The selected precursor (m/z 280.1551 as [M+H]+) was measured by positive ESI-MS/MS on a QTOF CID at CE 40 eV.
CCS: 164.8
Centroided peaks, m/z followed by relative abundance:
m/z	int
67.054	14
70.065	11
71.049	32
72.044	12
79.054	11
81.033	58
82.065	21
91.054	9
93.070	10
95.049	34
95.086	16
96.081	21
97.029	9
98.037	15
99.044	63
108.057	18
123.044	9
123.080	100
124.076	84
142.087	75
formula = C15H21NO4
smiles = C1OCCN(CC2CC2C(=O)O)C1c1ccc(CC)o1
name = rac-(1R,2R)-2-{[3-(5-ethylfuran-2-yl)morpholin-4-yl]methyl}cyclopropane-1-carboxylic acid
